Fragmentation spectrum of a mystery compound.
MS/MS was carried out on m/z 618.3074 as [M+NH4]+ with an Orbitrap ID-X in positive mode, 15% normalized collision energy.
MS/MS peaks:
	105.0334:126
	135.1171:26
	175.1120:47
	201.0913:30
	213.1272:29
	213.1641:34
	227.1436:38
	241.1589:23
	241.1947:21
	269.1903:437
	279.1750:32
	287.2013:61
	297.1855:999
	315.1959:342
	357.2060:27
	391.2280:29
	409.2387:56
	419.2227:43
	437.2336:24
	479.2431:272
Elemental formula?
C36H40O8
Proposed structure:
CC(=O)OC12CC(C)C(OC(=O)c3ccccc3)C1C=C(C)C(OC(=O)c1ccccc1)CC(=O)C(C)(C)C=CC(C)C2=O
